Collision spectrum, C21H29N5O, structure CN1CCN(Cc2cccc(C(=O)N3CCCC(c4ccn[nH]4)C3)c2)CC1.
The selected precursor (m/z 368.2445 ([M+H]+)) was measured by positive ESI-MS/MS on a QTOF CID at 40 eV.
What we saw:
tall at m/z 119.050 [C8H7O+].
medium at m/z 91.054 [C7H7+] 98.084 [C5H10N2+] 99.092 [C5H11N2+] 174.092 [C11H12NO+] 217.135 [C13H17N2O+] 268.145 [C16H18N3O+] 368.244 [C21H30N5O+].
